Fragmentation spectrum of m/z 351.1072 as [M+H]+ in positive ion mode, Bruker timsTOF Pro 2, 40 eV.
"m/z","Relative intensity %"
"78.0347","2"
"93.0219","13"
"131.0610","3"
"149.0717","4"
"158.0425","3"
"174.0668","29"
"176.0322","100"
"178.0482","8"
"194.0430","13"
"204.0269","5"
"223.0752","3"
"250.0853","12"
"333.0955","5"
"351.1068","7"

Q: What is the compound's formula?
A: C16H13F3N4O2
Q: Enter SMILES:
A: Cc1cc2cn[nH]c2cc1NC(=O)c1cccc(OCC(F)(F)F)n1
Q: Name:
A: N-(5-methyl-1H-indazol-6-yl)-6-(2,2,2-trifluoroethoxy)pyridine-2-carboxamide
